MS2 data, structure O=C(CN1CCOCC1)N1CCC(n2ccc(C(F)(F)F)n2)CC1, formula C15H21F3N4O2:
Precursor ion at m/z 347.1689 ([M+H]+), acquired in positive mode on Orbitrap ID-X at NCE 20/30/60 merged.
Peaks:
56.0492; 6 "C3H6N+"
70.0648; 9 "C4H8N+"
72.0804; 4 "C4H10N+"
100.0753; 100 "C5H10NO+"
347.1686; 43 "C15H22F3N4O2+"
